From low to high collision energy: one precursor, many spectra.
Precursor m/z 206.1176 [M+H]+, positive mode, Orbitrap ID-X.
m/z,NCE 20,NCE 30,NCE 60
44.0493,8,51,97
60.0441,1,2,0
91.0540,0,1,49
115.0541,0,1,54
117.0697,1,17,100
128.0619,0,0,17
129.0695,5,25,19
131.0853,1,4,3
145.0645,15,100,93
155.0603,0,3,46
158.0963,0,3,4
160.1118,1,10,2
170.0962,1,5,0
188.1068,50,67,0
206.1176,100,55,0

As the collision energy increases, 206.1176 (C12H16NO2+) gives way to 117.0697 (C9H9+) as the dominant ion.
FRAGMENTS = 188.1068 C12H14NO+; 160.1118 C11H14N+; 145.0645 C10H9O+; 129.0695 C10H9+; 128.0619 C10H8+; 117.0697 C9H9+; 115.0541 C9H7+; 91.0540 C7H7+
FORMULA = C12H15NO2
SMILES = CN1CC(C(=O)O)C(c2ccccc2)C1
